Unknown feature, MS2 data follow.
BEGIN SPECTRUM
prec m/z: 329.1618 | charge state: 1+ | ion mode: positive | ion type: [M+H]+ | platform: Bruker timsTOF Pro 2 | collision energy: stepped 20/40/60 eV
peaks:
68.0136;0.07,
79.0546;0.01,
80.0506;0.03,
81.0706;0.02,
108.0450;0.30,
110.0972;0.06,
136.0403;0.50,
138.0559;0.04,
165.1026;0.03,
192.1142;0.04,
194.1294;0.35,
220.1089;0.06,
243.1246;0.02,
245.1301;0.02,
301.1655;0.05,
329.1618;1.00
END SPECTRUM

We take [M+H]+, so the intact neutral weighs 329.1618 - 1.0073 = 328.1545 Da.
42 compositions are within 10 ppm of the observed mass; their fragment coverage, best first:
C10H20N10OS +0.9 ppm, 100%
C15H25N2O4P -2.0 ppm, 100%
C16H25ClN2O3 -2.6 ppm, 100%
C17H20N4O3 +3.0 ppm, 100%
C12H21ClN8O +5.6 ppm, 100%
Parsimony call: C17H20N4O3 (+3.0 ppm, RDBE 10) beats C10H20N10OS, which covers the fragments equally but needs more heteroatom kinds.
Sub-formulas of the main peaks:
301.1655 C16H21N4O2+, loss of carbon monoxide (CO)
220.1089 C11H14N3O2+, loss of C6H7NO
194.1294 C10H16N3O+, loss of C7H5NO2
192.1142 C10H14N3O+, loss of C7H7NO2
138.0559 C7H8NO2+, loss of C10H13N3O
136.0403 C7H6NO2+, loss of C10H15N3O
110.0972 C7H12N+, loss of C10H9N3O3
108.0450 C6H6NO+, loss of C11H15N3O2
68.0136 C3H2NO+, loss of C14H19N3O2
Fragments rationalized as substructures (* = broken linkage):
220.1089 *C(=O)N1CC2CCCC2(c2nc(C)no2)C1
194.1294 *N1CC2CCCC2(c2nc(C)no2)C1
192.1142 *N1CC2CCCC2(c2nc(C)no2)C1
138.0559 *C(=O)c1conc1C1CC1
We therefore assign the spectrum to Cc1noc(C23CCCC2CN(C(=O)c2conc2C2CC2)C3)n1, a compound of formula C17H20N4O3.
